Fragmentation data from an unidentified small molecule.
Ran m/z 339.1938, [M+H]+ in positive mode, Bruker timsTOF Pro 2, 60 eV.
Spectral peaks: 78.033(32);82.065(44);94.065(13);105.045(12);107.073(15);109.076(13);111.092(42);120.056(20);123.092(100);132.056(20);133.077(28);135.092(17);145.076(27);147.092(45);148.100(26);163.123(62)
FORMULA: C18H22N6O
SMILES: Cc1nn(C)c(C)c1C1CCCN1Cc1nc(-c2cccnc2)no1
NAME: 3-(5-{[2-(1,3,5-trimethyl-1H-pyrazol-4-yl)pyrrolidin-1-yl]methyl}-1,2,4-oxadiazol-3-yl)pyridine
